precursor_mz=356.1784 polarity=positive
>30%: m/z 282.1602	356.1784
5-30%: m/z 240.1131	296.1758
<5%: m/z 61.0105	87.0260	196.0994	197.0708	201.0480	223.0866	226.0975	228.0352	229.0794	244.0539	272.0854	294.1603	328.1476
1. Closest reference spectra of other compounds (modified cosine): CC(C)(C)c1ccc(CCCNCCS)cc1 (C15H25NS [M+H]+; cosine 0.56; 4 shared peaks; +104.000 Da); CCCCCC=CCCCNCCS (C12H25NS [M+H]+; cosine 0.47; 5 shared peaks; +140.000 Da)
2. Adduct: [M+H]+
3. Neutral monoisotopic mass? 355.1718
4. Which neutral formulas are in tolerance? C15H25F4N3S (+1.7 ppm), C20H25N3OS (-2.0 ppm), C11H25N5O8 (+2.3 ppm), C12H27ClFN7S (-2.8 ppm), C20H22FN3O2 (+4.3 ppm); 23 CHNOPSFCl formulas within 5 ppm
5. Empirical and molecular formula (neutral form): C20H25N3OS
6. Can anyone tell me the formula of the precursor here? C20H26N3OS+
7. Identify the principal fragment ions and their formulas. 296.1758 C18H22N3O+; 282.1602 C17H20N3O+; 240.1131 C14H14N3O+
8. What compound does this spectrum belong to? N-(BUTAN-2-YL)-4-[6-(THIOMORPHOLIN-4-YL)PYRIDIN-3-YL]BENZAMIDE
9. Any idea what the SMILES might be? CCC(C)NC(=O)c1ccc(-c2ccc(N3CCSCC3)nc2)cc1
10. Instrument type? Orbitrap ID-X
11. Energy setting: NCE 20/60 merged
